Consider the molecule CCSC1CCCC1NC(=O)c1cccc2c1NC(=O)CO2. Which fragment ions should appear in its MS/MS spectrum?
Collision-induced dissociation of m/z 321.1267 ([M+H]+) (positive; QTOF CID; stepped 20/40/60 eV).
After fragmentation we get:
176.0350 | 100 C9H6NO3+ / 148.0397 | 16 C8H6NO2+ / 321.1269 | 14 C16H21N2O3S+ / 92.0500 | 10 C6H6N+ / 146.1001 | 6 C7H16NS+ / 129.0736 | 6 C7H13S+ / 120.0448 | 5 C7H6NO+ / 106.0293 | 3 C6H4NO+ / 77.0392 | 3 C6H5+ / 93.0340 | 2 C6H5O+
